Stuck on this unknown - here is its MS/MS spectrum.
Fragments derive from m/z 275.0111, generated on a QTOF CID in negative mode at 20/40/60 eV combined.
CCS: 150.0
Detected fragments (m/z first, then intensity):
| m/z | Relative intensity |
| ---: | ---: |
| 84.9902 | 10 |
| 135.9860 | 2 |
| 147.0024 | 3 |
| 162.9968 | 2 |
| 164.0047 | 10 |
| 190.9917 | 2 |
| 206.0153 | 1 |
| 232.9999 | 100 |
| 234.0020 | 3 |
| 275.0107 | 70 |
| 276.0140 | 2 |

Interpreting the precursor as [M-H]- gives M = 275.0111 + 1.0073, i.e. 276.0184 Da.
Mass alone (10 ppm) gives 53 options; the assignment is C10H7F3N2O2S, error +1.2 ppm, RDBE 7.
Major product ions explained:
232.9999 C8H4F3N2OS-, loss of ketene (C2H2O)
164.0047 C7H4N2OS-, loss of C3H2F3O
84.9902 CF3O-, loss of C9H6N2OS
Candidate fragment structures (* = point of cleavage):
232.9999 *Nc1nc2ccc(OC(F)(F)F)cc2s1
164.0047 *Nc1nc2ccc(O*)cc2s1
84.9902 *OC(F)(F)F
Taken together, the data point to FC(F)(F)Oc1ccc2nc(NC(C)=O)sc2c1 (C10H7F3N2O2S).
Isomers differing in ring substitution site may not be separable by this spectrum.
